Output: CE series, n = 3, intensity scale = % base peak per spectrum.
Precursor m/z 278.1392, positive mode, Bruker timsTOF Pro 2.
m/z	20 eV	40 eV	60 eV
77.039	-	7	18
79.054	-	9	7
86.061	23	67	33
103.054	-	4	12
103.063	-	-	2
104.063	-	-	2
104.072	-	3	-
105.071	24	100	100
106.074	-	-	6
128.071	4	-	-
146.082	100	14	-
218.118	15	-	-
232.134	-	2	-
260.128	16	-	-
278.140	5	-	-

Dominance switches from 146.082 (C6H12NO3+) to 105.071 (C8H9+) across the collision energy range.
Precursor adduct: [M+H]+. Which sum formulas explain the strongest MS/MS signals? 260.128 C15H18NO3+, 218.118 C13H16NO2+, 146.082 C6H12NO3+, 105.071 C8H9+, 103.054 C8H7+, 86.061 C4H8NO+, 77.039 C6H5+. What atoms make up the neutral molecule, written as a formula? C15H19NO4. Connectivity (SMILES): Cc1ccc(CC(=O)N2CCOCC2CC(=O)O)cc1.
